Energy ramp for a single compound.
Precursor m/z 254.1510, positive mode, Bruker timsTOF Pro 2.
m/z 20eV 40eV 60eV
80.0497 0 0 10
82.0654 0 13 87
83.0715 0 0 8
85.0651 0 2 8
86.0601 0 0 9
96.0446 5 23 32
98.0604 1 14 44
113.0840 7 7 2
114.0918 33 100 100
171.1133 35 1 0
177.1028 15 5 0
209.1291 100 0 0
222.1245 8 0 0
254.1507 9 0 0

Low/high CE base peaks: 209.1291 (C11H17N2O2+) / 114.0918 (C6H12NO+).
Adduct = [M+H]+
Fragments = 209.1291 C11H17N2O2+; 177.1028 C10H13N2O+; 171.1133 C8H15N2O2+; 114.0918 C6H12NO+; 98.0604 C5H8NO+; 96.0446 C5H6NO+; 82.0654 C5H8N+
Formula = C12H19N3O3
Smiles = COCC1(C(N)=O)CCCN1Cc1ncc(C)o1
